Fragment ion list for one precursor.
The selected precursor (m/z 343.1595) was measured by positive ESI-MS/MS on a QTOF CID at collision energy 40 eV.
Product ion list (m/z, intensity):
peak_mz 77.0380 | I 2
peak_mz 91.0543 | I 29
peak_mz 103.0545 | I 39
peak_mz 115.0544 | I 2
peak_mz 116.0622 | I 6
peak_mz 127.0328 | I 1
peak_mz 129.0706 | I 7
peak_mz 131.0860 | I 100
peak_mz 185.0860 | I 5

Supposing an [M+H]+ ion, M works out to 343.1595 - 1.0073 = 342.1522 Da.
Elemental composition C18H22N4OS (+2.3 ppm, RDBE 10), picked from 54 formulas within 10 ppm.
Assign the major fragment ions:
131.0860 C10H11+, loss of C8H12N4OS
129.0706 C10H9+, loss of C8H14N4OS
116.0622 C9H8+, loss of C9H15N4OS
103.0545 C8H7+, loss of C10H16N4OS
91.0543 C7H7+, loss of C11H16N4OS
Pieces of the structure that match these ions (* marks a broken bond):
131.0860 *C1(c2ccccc2)CCC1
129.0706 *C1(c2ccccc2)CCC1
Answer: C18H22N4OS, Cc1nsc(N2CCN(C(=O)C3(c4ccccc4)CCC3)CC2)n1
Some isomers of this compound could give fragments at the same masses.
